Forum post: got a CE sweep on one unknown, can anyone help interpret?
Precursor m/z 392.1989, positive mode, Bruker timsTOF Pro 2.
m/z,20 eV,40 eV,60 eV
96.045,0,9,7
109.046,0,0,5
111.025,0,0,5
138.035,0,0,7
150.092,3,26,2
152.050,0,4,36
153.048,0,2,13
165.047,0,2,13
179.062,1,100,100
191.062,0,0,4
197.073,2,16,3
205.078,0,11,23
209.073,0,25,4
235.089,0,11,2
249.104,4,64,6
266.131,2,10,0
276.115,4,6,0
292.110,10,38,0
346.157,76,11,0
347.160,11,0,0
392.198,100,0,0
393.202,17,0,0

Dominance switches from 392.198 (C20H27FN3O4+) to 179.062 (C9H8FN2O+) across the collision energy range.
adduct	[M+H]+
fragments	346.157 C18H21FN3O3+, 292.110 C14H15FN3O3+, 249.104 C13H14FN2O2+, 235.089 C12H12FN2O2+, 209.073 C10H10FN2O2+, 205.078 C11H10FN2O+, 197.073 C9H10FN2O2+, 179.062 C9H8FN2O+
formula	C20H26FN3O4
smiles	CCOC(C(=O)NCC1(C)CN(c2nc3c(F)cccc3o2)CCO1)C1CC1
